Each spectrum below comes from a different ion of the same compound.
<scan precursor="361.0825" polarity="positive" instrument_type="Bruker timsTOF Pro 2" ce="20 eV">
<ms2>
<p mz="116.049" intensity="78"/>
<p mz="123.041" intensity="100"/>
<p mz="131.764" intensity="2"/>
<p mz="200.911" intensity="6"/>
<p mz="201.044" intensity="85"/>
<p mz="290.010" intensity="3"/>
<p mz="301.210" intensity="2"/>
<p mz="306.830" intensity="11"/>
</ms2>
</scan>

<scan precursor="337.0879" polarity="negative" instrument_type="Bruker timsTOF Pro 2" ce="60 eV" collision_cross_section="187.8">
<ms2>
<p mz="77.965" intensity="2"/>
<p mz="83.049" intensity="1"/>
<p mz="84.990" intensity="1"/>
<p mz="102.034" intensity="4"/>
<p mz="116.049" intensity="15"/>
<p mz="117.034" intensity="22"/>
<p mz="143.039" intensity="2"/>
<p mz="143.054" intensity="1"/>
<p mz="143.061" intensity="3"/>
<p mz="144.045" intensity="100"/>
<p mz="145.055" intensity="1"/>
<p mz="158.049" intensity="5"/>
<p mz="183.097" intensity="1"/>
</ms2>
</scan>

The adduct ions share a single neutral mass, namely 338.0933 from 361.0825 as [M+Na]+, 338.0952 from 337.0879 as [M-H]-.
Q: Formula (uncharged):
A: C15H18N2O5S
Q: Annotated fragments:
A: from the [M+Na]+ precursor, 123.041 C5H8NaO2+; 116.049 C8H6N+
Q: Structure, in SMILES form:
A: COC(=O)C(NS(=O)(=O)c1cnc(-c2ccccc2)o1)C(C)C
